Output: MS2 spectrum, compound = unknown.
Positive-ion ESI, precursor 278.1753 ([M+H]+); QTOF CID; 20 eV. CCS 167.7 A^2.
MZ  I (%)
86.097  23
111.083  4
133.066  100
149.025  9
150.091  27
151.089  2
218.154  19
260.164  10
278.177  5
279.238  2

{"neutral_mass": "277.1678", "precursor_ion": "C16H24NO3+", "fragments": "260.164 C16H22NO2+; 218.154 C14H20NO+; 150.091 C9H12NO+; 133.066 C9H9O+; 86.097 C5H12N+", "neutral_losses": "H2O (water) to 260.164; C2H4O2 (acetic acid) to 218.154", "formula": "C16H23NO3", "rdbe": "6", "groups": "carboxylic acid, amide, benzene ring", "smiles": "CCc1ccc(C(=O)NC(C)(CC(=O)O)C(C)C)cc1"}
